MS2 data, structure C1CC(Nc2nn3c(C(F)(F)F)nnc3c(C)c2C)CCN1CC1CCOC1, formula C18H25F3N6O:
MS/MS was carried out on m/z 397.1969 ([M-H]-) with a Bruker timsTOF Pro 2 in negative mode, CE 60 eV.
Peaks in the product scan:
STRONG (> 30 %) | 188.0442
MEDIUM (5–30 %) | 173.0213	213.0394 [C8H4F3N4-]	214.0466	215.0550 [C8H6F3N4-]	256.0812 [C10H9F3N5-]
WEAK (≤ 5 %) | 160.0124	200.0324
